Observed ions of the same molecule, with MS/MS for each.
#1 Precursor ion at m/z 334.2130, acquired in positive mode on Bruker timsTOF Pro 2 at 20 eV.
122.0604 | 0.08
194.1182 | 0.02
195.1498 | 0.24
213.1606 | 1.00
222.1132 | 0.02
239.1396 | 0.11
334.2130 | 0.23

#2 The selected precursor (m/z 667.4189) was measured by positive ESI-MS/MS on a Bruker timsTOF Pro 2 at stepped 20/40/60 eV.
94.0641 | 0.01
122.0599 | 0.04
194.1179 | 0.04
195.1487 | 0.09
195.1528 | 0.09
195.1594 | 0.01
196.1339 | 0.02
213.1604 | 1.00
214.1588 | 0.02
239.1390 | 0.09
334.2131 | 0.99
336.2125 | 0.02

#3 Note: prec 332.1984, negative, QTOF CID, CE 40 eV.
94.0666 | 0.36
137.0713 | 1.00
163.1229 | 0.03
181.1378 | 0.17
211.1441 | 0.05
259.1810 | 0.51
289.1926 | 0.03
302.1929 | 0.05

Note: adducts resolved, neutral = 333.2057 from 334.2130 as [M+H]+, 333.2058 from 667.4189 as [2M+H]+, 333.2057 from 332.1984 as [M-H]-.
What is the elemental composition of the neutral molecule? C18H27N3O3. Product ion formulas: from the [M+H]+ precursor, 239.1396 C12H19N2O3+, 213.1606 C11H21N2O2+, 195.1498 C11H19N2O+, 122.0604 C7H8NO+. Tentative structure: Cc1cc(C)c(C(=O)N2CCC(CC3OCCC3C(N)=O)CC2)[nH]1.
